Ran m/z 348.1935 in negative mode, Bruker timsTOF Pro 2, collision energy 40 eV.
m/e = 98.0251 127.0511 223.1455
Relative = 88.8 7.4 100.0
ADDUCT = [M+HCOO]-
FORMULA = C17H25N3O2
SMILES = O=C(NCc1ccc[nH]1)C1CC(=O)N(C2CCCCCC2)C1
